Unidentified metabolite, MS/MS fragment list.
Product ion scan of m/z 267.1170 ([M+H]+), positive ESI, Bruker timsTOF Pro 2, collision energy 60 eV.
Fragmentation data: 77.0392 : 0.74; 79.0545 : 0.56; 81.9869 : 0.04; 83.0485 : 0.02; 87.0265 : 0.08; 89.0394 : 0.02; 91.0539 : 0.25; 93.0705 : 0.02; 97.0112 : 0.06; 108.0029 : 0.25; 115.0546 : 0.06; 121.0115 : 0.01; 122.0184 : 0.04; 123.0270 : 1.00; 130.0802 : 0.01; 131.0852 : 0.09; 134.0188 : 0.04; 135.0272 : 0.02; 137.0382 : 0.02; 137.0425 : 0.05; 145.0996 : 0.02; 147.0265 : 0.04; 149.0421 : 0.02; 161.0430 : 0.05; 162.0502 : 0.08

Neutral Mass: 266.1089
Precursor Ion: C13H19N2O2S+
Fragments: 123.0270 C7H7S+, 79.0545 C6H7+, 77.0392 C6H5+
Diagnostic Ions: 77.0392 = phenyl
Formula: C13H18N2O2S
Rdbe: 6
Groups: amide, urea, thioether, benzene ring
Smiles: Cc1ccc(SC(C(=O)NC(N)=O)C(C)C)cc1
Name: {3-methyl-2-[(4-methylphenyl)sulfanyl]butanoyl}urea
